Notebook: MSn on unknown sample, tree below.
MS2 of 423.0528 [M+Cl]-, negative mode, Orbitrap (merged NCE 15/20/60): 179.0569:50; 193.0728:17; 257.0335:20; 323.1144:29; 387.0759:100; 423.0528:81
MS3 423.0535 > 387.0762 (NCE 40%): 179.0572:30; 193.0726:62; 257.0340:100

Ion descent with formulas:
C17H16ClN4O5S- -(ClH)-> C17H15N4O5S-
Proposed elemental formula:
C17H16N4O5S
Any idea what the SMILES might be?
c1(O)cccc(C#CCn2c(=O)n(C)c(=O)c3c2nc(S(C)(=O)=O)n3C)c1
